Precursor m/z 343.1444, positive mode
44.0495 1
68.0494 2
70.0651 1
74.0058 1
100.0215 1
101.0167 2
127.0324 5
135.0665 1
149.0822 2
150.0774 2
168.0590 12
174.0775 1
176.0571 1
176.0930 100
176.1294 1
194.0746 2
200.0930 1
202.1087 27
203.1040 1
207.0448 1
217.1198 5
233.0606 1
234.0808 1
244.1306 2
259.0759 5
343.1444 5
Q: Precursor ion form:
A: [M+H]+
Q: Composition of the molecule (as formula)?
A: C15H18N8S
Q: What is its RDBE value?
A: 11
Q: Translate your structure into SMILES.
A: Cn1cnc2c(N3CCN(c4nc(C5CC5)ns4)CC3)ncnc21
Q: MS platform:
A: Orbitrap ID-X
Q: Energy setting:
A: 45% (normalized)
